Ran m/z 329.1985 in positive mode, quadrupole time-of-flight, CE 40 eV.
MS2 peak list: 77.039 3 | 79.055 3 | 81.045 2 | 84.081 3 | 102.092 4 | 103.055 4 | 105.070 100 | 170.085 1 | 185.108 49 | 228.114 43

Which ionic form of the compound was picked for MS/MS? [M+H]+. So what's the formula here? C18H24N4O2. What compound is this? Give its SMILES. O=C(NCc1nccn1CCc1ccccc1)N1CCCC(O)C1. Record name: 3-hydroxy-N-{[1-(2-phenylethyl)-1H-imidazol-2-yl]methyl}piperidine-1-carboxamide.
